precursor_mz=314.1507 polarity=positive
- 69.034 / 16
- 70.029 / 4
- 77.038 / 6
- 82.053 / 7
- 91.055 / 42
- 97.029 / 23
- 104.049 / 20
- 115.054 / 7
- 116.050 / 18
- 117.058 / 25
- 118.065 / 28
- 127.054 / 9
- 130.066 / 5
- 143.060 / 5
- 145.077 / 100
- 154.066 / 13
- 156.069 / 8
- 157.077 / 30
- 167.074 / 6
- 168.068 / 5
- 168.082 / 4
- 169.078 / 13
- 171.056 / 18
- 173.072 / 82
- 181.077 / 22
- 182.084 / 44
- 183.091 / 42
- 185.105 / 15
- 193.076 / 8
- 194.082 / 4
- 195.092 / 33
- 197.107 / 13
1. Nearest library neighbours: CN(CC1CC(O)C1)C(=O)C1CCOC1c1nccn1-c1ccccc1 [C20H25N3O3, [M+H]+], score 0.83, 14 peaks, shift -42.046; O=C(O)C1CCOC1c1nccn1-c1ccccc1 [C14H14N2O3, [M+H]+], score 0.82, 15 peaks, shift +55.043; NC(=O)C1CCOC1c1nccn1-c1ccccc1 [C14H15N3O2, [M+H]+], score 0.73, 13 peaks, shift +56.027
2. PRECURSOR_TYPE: [M+H]+
3. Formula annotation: C17H19N3O3
4. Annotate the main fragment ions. 183.091 C12H11N2+; 173.072 C10H9N2O+; 145.077 C9H9N2+
5. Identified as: 1-[(2R,3R)-2-(1-phenyl-1H-imidazol-2-yl)oxolane-3-carbonyl]azetidin-3-ol
6. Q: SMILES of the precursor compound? O=C(C1CCOC1c1nccn1-c1ccccc1)N1CC(O)C1
7. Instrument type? Bruker timsTOF Pro 2
8. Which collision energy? 60 eV
9. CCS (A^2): 171.1
